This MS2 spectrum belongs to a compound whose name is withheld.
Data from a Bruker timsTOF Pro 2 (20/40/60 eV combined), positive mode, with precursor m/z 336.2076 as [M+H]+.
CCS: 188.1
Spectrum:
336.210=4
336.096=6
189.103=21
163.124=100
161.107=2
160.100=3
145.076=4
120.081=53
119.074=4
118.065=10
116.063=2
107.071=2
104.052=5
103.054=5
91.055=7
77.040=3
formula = C21H25N3O
smiles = O=C(NCC1(c2ccccc2)CC1)N1CCN(c2ccccc2)CC1
name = 4-phenyl-N-[(1-phenylcyclopropyl)methyl]piperazine-1-carboxamide
